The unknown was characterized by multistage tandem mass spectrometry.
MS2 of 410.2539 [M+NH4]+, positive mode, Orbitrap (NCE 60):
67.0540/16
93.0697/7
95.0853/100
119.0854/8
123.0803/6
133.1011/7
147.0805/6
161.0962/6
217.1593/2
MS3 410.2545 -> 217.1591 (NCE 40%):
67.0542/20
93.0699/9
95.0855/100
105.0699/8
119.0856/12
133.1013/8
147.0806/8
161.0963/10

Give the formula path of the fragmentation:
C22H36NO6+ -(C7H15NO5)-> C15H21O+
Provide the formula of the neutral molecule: C22H32O6
Biosynthetic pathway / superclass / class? Terpenoids / Sesquiterpenoids / Eudesmane sesquiterpenoids
Putative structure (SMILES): C1C(=O)C(=C(C)C)CC2C1(C)CCC(OC(=O)C1(C)OC1C)C2(C)OC(C)=O
Organisms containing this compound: Pluchea sagittalis, Pluchea chingoyo
